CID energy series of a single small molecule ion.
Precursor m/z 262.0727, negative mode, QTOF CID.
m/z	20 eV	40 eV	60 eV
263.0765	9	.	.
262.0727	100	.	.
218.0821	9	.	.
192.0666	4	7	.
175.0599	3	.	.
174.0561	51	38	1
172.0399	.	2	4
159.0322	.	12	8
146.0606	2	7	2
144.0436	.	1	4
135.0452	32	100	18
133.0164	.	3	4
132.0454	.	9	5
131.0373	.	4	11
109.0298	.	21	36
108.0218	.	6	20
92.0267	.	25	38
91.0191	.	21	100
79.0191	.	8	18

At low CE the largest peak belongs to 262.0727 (C13H12NO5-); by high CE, 91.0191 (C6H3O-) is largest.
Which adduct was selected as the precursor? [M-H]-. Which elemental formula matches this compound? C13H13NO5. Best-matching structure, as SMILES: O=C(NC1(C(=O)O)CC1)c1cccc2c1OCCO2. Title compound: 1-(2,3-dihydro-1,4-benzodioxine-5-amido)cyclopropane-1-carboxylic acid.
